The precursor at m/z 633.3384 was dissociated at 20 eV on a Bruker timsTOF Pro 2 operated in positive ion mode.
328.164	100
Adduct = [2M+Na]+
Neutral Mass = 305.1739
Formula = C16H23N3O3
Fragments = 328.164 C16H23N3NaO3+
